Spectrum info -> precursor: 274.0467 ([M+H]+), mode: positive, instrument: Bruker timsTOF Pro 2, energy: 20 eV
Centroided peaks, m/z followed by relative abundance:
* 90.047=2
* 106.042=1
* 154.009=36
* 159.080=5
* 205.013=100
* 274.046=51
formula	C10H9F2N3O2S
groups	sulfone; benzene ring
smiles	O=S(=O)(c1ccc(Cn2ccnn2)cc1)C(F)F
